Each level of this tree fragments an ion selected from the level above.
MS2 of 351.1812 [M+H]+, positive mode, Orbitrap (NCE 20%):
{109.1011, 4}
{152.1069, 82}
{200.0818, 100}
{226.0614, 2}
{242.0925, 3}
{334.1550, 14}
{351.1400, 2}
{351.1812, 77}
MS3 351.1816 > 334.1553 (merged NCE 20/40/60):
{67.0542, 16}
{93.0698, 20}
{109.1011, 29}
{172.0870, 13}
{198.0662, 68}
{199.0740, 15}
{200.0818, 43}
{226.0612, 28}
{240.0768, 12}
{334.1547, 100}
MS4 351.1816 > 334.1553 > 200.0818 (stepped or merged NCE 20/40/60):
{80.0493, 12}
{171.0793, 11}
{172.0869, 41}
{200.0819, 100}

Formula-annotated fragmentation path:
C20H23N4O2+ -(H3N)-> C20H20N3O2+ -(C9H10O)-> C11H10N3O+
Chemical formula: C20H22N4O2
Canonical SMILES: O=C(CC1CC2CCC(C1)N2)Nc1ccc2nc(-c3ccco3)[nH]c2c1
